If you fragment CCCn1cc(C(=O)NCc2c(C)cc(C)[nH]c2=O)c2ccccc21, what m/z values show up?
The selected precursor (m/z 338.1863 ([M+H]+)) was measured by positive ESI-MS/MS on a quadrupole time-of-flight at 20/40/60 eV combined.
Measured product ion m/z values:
-----
108.082;0.09 <C7H10N+>
116.050;0.13 <C8H6N+>
124.077;0.05 <C7H10NO+>
136.077;0.81 <C8H10NO+>
144.045;0.51 <C9H6NO+>
186.092;1.00 <C12H12NO+>
203.118;0.06 <C12H15N2O+>
338.187;0.07 <C20H24N3O2+>
-----
Collision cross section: 186.8
